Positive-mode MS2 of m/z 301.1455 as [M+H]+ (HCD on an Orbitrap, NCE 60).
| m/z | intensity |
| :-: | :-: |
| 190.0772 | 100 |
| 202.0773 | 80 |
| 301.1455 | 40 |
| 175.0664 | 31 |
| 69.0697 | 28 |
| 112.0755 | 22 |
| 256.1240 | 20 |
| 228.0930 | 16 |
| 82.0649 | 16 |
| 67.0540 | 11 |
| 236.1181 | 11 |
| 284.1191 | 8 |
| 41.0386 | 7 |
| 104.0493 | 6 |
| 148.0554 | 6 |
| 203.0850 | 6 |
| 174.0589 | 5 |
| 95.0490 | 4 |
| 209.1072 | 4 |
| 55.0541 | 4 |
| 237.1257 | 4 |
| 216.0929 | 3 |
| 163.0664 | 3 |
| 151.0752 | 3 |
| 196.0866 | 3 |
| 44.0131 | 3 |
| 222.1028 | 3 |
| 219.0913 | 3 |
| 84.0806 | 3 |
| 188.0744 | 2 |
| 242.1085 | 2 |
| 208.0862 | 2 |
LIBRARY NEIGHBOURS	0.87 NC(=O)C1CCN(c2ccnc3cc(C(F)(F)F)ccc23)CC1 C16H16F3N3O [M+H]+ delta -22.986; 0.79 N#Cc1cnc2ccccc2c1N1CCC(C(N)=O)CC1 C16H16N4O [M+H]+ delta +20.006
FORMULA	C16H17FN4O
SMILES	O=C(Nc1ncnc(-c2ccccc2)c1F)C1CCNCC1
